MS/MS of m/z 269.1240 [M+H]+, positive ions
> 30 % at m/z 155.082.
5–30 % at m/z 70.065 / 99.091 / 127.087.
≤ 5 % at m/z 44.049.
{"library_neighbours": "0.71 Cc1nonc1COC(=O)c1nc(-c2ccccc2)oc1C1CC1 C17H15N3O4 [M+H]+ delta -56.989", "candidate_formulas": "C11H16N4O4 (-1.6 ppm), C11H22ClFN2S (-3.4 ppm), C12H17FN4S (+3.5 ppm), C11H19ClF2N2O (+4.9 ppm); 8 CHNOPSFCl formulas within 5 ppm", "formula": "C11H16N4O4", "fragments": "155.082 C7H11N2O2+; 127.087 C6H11N2O+; 70.065 C4H8N+", "smiles": "CC(CN1CC(=O)NC(=O)C1)N1CC(=O)NC(=O)C1", "name": "Dexrazoxane", "instrument": "Orbitrap ID-X", "collision_energy": "NCE 20"}
